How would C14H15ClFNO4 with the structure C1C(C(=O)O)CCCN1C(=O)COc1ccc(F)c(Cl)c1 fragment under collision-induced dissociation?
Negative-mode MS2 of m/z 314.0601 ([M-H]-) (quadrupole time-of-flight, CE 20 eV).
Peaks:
strong (>30%): 144.9860 314.0607 212.0652
medium (5-30%): 270.0697 128.0719
weak (<5%): 202.0076
CCS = 169.4
